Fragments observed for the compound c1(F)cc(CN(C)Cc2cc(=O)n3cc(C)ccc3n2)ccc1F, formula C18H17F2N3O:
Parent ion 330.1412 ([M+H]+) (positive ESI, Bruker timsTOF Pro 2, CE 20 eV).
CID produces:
strong (>30%): 203.1061 299.0999 330.1420
medium (5-30%): 127.0360 173.0718 222.0734
weak (<5%): 146.0850 188.0829 271.1049 312.1319
CCS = 171.4
